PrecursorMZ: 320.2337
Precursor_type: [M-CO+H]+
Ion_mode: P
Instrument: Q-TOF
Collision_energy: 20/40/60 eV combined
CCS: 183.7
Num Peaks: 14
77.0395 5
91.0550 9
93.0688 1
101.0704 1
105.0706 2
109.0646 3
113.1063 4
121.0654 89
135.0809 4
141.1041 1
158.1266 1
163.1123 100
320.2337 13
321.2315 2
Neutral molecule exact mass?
347.2209
Annotated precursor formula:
C18H30N3O2+
Annotate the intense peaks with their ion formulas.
163.1123 C11H15O+, 121.0654 C8H9O+, 113.1063 C6H13N2+, 91.0550 C7H7+, 77.0395 C6H5+
What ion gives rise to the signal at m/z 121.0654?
C8H9O+
If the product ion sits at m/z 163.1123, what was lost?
C7H15N3O
List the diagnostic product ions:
91.0550 = benzyl/tropylium, 77.0395 = phenyl
Elemental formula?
C19H29N3O3
Equivalents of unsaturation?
7
What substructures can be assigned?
amide; lactam; methoxy; tertiary amine; benzene ring; piperazine
Which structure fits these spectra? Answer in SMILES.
CCC1C(=O)NCCN1CC(=O)NC(c1ccc(OC)cc1)C(C)C
